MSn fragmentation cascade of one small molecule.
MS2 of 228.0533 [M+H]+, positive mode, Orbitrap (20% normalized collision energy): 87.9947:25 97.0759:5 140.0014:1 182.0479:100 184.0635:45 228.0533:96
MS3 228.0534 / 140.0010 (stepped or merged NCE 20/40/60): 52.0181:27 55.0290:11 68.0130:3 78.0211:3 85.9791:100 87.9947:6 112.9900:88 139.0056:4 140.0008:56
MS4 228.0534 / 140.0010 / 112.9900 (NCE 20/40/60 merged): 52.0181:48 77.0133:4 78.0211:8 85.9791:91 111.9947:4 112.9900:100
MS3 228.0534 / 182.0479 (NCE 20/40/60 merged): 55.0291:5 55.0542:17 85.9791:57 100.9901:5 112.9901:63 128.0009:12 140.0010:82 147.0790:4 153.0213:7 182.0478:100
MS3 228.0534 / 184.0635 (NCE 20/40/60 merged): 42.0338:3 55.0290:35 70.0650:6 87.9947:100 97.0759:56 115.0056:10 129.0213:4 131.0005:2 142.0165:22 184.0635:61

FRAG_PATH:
C9H11ClN3O2+, minus C4H8O2 gives C5H3ClN3+, minus CHN gives C4H2ClN2+
C9H11ClN3O2+, minus CH2O2 gives C8H9ClN3+
C9H11ClN3O2+, minus CO2 gives C8H11ClN3+
FORMULA: C9H10ClN3O2
SMILES: O=C(O)c1nc(N2CCCC2)ncc1Cl
